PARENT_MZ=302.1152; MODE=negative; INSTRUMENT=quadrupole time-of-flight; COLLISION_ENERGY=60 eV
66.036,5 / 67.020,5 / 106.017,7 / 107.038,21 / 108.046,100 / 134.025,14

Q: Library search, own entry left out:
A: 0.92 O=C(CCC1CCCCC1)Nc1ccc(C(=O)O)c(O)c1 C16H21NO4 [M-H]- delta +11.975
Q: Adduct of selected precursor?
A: [M-H]-
Q: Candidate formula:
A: C15H17N3O4
Q: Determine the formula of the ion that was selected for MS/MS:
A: C15H16N3O4-
Q: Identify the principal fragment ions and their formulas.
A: 134.025 C7H4NO2-; 108.046 C6H6NO-; 107.038 C6H5NO-
Q: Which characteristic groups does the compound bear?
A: carboxylic acid; amide; benzene ring; pyrazole
Q: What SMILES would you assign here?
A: CCn1ccc(CC(=O)Nc2cccc(OCC(=O)O)c2)n1
